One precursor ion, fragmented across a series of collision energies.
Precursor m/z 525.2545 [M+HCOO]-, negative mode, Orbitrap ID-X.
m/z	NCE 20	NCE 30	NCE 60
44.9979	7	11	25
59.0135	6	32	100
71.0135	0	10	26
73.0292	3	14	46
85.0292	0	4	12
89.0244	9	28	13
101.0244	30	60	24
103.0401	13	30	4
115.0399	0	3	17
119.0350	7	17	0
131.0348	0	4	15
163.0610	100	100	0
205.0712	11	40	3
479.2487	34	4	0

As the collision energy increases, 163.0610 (C6H11O5-) gives way to 59.0135 (C2H3O2-) as the dominant ion.
What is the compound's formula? C22H40O11. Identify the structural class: Lipids and lipid-like molecules > Fatty Acyls > Fatty acyl glycosides. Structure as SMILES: C(C)(=CCCC(C)(C)O)CCOC1OC(COC2OC(C)C(O)C(O)C2O)C(O)C(O)C1O.
